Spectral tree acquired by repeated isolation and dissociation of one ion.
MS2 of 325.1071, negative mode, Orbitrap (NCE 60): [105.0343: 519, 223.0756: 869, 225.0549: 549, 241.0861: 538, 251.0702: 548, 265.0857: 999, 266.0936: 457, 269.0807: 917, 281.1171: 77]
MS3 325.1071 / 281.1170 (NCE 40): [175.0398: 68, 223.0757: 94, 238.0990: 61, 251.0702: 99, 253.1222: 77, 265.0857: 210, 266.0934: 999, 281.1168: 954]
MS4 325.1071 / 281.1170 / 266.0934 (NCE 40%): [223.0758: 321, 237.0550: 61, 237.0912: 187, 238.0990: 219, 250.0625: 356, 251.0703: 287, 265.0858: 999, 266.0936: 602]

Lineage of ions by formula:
C19H17O5-, minus CO2 gives C18H17O3-, minus CH3 gives C17H14O3-
ADDUCT	[M-H]-
FORMULA	C19H18O5
CLASS	Phenylpropanoids and polyketides > Depsides and depsidones
NP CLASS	Polyketides; Aromatic polyketides; Depsidones
NAME	Unguinol
SMILES	CC=C(C)c1cc(O)c(C)c2c1Oc1cc(O)cc(C)c1C(=O)O2
